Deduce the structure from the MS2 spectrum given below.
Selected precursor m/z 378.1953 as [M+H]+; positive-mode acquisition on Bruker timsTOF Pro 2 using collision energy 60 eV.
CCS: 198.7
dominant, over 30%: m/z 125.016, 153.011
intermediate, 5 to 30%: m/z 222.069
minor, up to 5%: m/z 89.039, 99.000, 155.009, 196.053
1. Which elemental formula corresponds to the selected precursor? C20H29ClN3O2+
2. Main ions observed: 222.069 C12H13ClNO+, 153.011 C8H6ClO+, 125.016 C7H6Cl+
3. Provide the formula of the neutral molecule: C20H28ClN3O2
4. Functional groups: amide, tertiary amine, benzene ring, piperidine, piperazine, aryl chloride
5. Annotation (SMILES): Cc1ccc(C(=O)N2CCN(C(C)C(=O)N3CCCCC3)CC2)cc1Cl
6. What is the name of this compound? 2-[4-(3-chloro-4-methylbenzoyl)piperazin-1-yl]-1-(piperidin-1-yl)propan-1-one
